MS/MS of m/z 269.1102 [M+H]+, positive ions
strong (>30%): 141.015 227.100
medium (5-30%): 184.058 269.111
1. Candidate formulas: C10H15F3N2O3 (-2.1 ppm), C13H14F2N2O2 (+2.2 ppm), C11H19F2O3P (-4.0 ppm), C16H13FN2O (+6.5 ppm), C6H11F3N8O (+8.0 ppm); 20 CHNOPSFCl formulas within 10 ppm
2. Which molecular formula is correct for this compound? C13H14F2N2O2
3. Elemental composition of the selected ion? C13H15F2N2O2+
4. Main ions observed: 227.100 C11H13F2N2O+; 184.058 C9H8F2NO+; 141.015 C7H3F2O+
5. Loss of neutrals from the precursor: C2H2O (ketene) to 227.100
6. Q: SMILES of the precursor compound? CC(=O)N1CCN(C(=O)c2ccc(F)cc2F)CC1
7. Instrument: Bruker timsTOF Pro 2
8. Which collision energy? 20 eV
9. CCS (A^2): 160.4
